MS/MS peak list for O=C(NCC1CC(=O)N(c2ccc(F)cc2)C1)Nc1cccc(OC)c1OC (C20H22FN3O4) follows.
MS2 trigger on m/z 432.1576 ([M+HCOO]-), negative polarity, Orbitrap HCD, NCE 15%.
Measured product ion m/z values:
DOMINANT	207.0929 / 386.1514 [C20H21FN3O4-] / 233.0721
INTERMEDIATE	44.9977 / 152.0709 [C8H10NO2-] / 41.9981 [CNO-]
MINOR	432.1572 / 137.0478 [C7H7NO2-]
